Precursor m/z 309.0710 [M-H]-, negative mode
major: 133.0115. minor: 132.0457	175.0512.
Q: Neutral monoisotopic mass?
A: 310.0776
Q: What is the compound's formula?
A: C17H14N2O2S
Q: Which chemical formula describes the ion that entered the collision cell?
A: C17H13N2O2S-
Q: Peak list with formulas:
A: 175.0512 C9H7N2O2-, 133.0115 C8H5S-
Q: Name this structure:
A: N-(5-carbamoyl-2-methylphenyl)-1-benzothiophene-3-carboxamide
Q: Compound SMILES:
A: Cc1ccc(C(N)=O)cc1NC(=O)c1csc2ccccc12
Q: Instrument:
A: Bruker timsTOF Pro 2
Q: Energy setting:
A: 40 eV
Q: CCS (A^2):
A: 174.5
